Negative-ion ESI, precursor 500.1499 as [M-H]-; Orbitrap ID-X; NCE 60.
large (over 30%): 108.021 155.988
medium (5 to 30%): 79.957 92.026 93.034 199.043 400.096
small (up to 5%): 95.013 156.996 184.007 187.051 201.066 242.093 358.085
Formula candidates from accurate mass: C15H29FN7O7PS (+0.2 ppm), C17H32F4NO7PS (-0.3 ppm), C24H27N3O7S (+0.4 ppm), C17H29F6N3O3S2 (+3.4 ppm), C17H22ClF6N9 (-3.8 ppm); 182 CHNOPSFCl formulas within 5 ppm
Predicted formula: C24H27N3O7S
Interpreted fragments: 400.096 C19H18N3O5S-, 199.043 C9H11O3S-, 156.996 C6H5O3S-, 93.034 C6H5O-, 79.957 O3S-
SMILES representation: CC(C)Oc1ccc(S(=O)(=O)N2CCN(c3ccc(-c4ncco4)c(OCC(=O)O)c3)CC2)cc1
Putative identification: Asapiprant
